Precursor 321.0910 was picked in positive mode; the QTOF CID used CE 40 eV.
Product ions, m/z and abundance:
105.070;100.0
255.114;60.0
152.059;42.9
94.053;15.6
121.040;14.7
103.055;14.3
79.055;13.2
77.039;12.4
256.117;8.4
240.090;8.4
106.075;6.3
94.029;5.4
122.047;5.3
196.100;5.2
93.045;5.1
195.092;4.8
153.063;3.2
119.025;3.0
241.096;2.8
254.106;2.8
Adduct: [M+H]+
Formula: C15H16N2O4S
Smiles: O(C)C(=O)c1ccnc(NS(=O)(=O)c2ccc(C)c(C)c2)c1
Name: methyl 2-(3,4-dimethylbenzenesulfonamido)pyridine-4-carboxylate
